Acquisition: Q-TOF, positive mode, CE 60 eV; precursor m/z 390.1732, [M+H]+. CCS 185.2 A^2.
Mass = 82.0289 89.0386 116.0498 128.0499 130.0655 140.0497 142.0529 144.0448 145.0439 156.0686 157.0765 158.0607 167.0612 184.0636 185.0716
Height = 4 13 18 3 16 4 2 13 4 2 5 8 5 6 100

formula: C22H20FN5O
fragments: 185.0716 C11H9N2O+, 157.0765 C10H9N2+, 144.0448 C9H6NO+, 140.0497 C10H6N+, 130.0655 C9H8N+, 116.0498 C8H6N+, 89.0386 C7H5+
smiles: c1(C)ccn(-c2ccccc2C(=O)NCCc2ccn(-c3ccc(F)cc3)n2)n1
